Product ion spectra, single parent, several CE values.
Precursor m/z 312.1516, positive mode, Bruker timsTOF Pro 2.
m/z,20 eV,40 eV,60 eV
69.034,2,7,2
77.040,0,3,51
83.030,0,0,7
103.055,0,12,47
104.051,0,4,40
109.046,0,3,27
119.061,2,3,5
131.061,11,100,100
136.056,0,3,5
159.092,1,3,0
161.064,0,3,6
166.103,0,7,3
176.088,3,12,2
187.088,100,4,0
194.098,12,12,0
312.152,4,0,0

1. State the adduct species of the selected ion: [M+H]+
2. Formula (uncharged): C18H18FN3O
3. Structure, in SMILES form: c12ccccc1n(CC(C)C(=O)Nc1cc(F)ccc1C)nc2
